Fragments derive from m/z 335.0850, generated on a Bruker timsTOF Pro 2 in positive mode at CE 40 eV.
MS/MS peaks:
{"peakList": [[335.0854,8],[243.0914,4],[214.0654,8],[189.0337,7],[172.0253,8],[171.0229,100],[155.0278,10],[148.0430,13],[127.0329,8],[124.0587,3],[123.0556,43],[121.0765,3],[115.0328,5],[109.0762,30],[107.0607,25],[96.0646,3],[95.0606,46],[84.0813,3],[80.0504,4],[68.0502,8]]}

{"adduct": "[M+H]+", "formula": "C11H18N4O4S2", "groups": "sulfonamide, imidazole", "smiles": "O=S(=O)(NCCN1CCCS1(=O)=O)c1cnc2n1CCC2"}
